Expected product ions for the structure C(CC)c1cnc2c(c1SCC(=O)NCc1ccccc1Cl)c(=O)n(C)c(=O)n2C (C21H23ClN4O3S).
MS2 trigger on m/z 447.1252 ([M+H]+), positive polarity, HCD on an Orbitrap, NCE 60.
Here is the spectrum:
278.0962   100
264.0802   41 <C12H14N3O2S+>
264.0467   2
263.0725   41
262.0644   6 <C12H12N3O2S+>
250.1187   2
250.0646   13 <C11H12N3O2S+>
248.0489   87 <C11H10N3O2S+>
236.0490   8 <C10H10N3O2S+>
235.0541   4
231.1008   3
230.0927   4 <C12H12N3O2+>
221.0745   3
220.0906   9 <C11H14N3S+>
207.0591   3
182.0636   3 <C9H12NOS+>
179.0640   2
173.0712   4
125.0152   43 <C7H6Cl+>
